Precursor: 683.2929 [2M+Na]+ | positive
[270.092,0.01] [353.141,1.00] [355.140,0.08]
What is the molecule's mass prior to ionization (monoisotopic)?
330.1514
Empirical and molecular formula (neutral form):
C17H22N4OS
Elemental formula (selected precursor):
C34H44N8NaO2S2+
What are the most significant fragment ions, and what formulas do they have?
353.141 C17H22N4NaOS+
Rings/DBs:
9
Inferred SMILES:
Cn1cnnc1SCC(=O)N1CCC(Cc2ccccc2)CC1
MS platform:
Bruker timsTOF Pro 2
Collision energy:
40 eV
CCS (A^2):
268.9
